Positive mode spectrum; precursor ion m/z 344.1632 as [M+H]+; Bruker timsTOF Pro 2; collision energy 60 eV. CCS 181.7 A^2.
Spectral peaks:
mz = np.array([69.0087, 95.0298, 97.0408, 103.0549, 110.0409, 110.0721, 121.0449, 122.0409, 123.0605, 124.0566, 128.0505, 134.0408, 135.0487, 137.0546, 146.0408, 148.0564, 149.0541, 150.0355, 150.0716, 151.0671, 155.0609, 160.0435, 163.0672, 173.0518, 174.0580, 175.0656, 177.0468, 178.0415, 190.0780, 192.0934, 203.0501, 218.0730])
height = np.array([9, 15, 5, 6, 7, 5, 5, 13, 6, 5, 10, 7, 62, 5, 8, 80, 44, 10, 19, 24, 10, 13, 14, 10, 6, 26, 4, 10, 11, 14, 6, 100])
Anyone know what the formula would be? C16H18FN7O. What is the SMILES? Cc1cc(NC(=O)NCCCn2ccnn2)nn1-c1cccc(F)c1.
